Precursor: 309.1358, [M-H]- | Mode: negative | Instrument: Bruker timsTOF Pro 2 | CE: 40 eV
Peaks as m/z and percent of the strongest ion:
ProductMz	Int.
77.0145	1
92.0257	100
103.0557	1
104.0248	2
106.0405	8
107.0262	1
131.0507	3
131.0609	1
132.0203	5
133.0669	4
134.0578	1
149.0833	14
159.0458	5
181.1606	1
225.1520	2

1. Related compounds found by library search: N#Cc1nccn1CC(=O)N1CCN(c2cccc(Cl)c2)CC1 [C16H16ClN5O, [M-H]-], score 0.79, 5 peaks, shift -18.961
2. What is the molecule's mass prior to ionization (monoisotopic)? 310.1430
3. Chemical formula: C17H18N4O2
4. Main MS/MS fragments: 159.0458 C10H7O2-, 149.0833 C7H9N4-, 133.0669 C9H9O-, 132.0203 C6H2N3O-, 106.0405 C5H4N3-, 92.0257 C4H2N3-
5. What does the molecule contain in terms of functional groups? amide, methoxy, nitrile, benzene ring, pyrrolidine, imidazole
6. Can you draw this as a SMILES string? COc1cccc(C2CCCN2C(=O)Cn2ccnc2C#N)c1
7. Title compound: 1-{2-[2-(3-methoxyphenyl)pyrrolidin-1-yl]-2-oxoethyl}-1H-imidazole-2-carbonitrile
